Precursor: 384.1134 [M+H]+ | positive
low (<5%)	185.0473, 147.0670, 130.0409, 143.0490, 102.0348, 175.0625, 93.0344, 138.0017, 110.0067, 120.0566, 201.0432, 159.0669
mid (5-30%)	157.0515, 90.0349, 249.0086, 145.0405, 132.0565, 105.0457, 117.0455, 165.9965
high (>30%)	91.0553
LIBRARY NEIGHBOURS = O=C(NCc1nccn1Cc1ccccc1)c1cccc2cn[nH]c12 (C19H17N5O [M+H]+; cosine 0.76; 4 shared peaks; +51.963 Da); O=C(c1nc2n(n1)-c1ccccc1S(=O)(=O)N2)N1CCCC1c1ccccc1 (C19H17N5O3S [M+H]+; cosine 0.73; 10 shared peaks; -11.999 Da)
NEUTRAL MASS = 383.1052
FORMULA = C18H17N5O3S
FRAGMENTS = 249.0086 C9H5N4O3S+; 157.0515 C8H5N4+; 91.0553 C7H7+
DIAGNOSTIC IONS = 91.0553 = benzyl/tropylium
RDBE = 13
SMILES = CC(CNC(=O)c1nc2n(n1)-c1ccccc1S(=O)(=O)N2)c1ccccc1
INSTRUMENT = Bruker timsTOF Pro 2
COLLISION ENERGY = 60 eV
CCS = 189.9
